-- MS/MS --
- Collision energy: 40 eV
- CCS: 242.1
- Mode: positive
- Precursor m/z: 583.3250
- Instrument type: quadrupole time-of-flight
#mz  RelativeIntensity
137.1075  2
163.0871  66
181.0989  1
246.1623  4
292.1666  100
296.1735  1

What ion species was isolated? [2M+H]+. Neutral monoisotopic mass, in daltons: 291.1583. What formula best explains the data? C15H21N3O3. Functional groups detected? carboxylic acid; amide; pyrazole. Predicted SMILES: C1CC1CC(NC(=O)c1cnn2c1CC(C)CC2)C(=O)O.
